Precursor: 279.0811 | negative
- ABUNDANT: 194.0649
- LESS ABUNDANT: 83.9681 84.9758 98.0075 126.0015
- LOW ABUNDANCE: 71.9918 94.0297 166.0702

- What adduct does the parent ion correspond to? [M-H]-
- Which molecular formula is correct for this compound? C13H16N2O3S
- SMILES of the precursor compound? Cc1nscc1C(=O)N1CC2CCCC2C1C(=O)O
- Instrument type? Bruker timsTOF Pro 2
- Collision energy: 60 eV
- Collision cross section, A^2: 162.9
